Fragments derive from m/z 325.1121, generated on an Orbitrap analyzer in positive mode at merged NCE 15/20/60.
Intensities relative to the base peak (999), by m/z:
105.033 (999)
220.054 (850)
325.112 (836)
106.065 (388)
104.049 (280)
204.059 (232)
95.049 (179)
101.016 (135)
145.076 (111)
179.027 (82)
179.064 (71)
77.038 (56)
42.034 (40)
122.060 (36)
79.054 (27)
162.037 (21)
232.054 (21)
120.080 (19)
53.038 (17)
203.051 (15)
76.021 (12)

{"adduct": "[M+H]+", "formula": "C17H16N4OS", "smiles": "O=C(NC(=S)NC1=NN(c2ccccc2)CC1)c1ccccc1"}
